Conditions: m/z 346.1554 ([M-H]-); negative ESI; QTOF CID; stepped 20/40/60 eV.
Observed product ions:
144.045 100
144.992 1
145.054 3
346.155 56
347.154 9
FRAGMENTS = 145.054 C9H7NO-; 144.045 C9H6NO-
FORMULA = C21H21N3O2
GROUPS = amide; aniline nitrogen; benzene ring; pyridine; piperidine
SMILES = c1ccccc1N1CCCC(NC(=O)c2cc3ccccc3c(=O)[nH]2)C1
